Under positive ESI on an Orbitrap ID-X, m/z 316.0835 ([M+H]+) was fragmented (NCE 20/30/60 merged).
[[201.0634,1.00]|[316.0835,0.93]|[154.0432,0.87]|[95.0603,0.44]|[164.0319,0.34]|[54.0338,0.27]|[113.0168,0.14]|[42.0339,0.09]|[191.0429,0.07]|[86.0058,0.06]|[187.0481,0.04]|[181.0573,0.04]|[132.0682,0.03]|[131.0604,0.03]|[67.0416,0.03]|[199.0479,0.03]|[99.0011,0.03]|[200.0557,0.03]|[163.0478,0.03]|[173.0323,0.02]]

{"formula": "C12H12F3N5S", "fragments": "201.0634 C9H8F3N2+; 187.0481 C8H6F3N2+; 181.0573 C9H7F2N2+; 154.0432 C6H8N3S+; 113.0168 C4H5N2S+; 95.0603 C5H7N2+; 54.0338 C3H4N+; 42.0339 C2H4N+", "groups": "pyridine, trifluoromethyl", "smiles": "Cc1nnc(N2CC(Nc3ccc(C(F)(F)F)cn3)C2)s1"}
